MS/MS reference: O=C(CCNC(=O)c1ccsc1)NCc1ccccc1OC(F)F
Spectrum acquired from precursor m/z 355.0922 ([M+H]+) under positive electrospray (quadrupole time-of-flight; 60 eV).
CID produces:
82.995	8	C4H3S+
83.030	2
107.050	5
109.046	19
110.991	100
112.987	5
Ion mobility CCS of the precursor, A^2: 181.4
